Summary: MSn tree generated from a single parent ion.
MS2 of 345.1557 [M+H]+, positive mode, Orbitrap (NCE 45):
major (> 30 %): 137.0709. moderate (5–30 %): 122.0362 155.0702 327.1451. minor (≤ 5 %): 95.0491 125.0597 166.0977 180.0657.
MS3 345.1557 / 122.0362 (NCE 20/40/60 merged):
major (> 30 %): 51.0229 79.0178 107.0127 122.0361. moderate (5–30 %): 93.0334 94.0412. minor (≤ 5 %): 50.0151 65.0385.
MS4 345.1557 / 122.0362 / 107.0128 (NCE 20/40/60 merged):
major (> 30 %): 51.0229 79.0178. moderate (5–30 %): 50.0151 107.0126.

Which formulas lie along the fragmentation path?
C17H21N4O4+, minus C10H15N4O2 gives C7H6O2+, minus CH3 gives C6H3O2+
Formula	C17H20N4O4
Smiles	COc1cc(NC(=O)c2cc(N3CCOCC3)ncn2)cc(OC)c1
